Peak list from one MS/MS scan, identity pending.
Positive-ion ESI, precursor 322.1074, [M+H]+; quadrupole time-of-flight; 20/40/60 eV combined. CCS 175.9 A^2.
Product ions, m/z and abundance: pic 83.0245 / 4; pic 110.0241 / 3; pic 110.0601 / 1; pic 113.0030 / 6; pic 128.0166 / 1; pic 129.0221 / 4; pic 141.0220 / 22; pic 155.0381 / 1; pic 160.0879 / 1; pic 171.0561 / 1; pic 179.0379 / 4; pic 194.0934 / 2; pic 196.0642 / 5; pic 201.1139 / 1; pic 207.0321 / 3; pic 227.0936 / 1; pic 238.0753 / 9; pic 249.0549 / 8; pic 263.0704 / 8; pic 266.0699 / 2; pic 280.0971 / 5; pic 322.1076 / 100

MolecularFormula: C14H16ClN5O2. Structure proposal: CC(=O)NC1(c2nc(C)no2)CCN(c2ccncc2Cl)C1.
